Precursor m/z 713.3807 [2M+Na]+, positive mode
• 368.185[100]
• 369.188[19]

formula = C20H27NO4
instrument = Bruker timsTOF Pro 2
collision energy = 60 eV
ccs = 256.7
